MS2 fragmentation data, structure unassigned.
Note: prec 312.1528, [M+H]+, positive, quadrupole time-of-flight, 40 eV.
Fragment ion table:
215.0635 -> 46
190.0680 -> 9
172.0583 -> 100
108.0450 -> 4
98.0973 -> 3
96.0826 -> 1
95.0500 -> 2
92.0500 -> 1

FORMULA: C15H19F2N3O2
SMILES: C=C1CCN(C(=O)NCc2cc(OCC(F)F)ccn2)CC1
